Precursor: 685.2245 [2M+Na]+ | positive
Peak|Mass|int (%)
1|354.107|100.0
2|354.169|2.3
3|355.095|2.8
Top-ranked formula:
C16H17N3O5
What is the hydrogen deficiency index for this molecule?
10
Which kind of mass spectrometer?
Bruker timsTOF Pro 2
Which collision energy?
20 eV
Collision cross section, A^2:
239.7
